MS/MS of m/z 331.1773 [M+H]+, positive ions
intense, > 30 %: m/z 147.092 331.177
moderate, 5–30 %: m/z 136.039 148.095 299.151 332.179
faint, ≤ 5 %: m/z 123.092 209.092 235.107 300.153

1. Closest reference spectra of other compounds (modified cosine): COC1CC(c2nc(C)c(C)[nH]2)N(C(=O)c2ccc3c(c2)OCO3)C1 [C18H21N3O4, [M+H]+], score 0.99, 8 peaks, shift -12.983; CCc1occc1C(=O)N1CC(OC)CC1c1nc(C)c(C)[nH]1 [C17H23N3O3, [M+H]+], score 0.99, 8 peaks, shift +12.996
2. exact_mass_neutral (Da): 330.1692
3. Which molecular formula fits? C17H22N4O3
4. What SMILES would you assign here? COc1ccc(C(=O)N2CC(OC)CC2c2nc(C)c(C)[nH]2)cn1
5. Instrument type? Bruker timsTOF Pro 2
6. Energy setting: 20 eV
7. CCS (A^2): 183.5
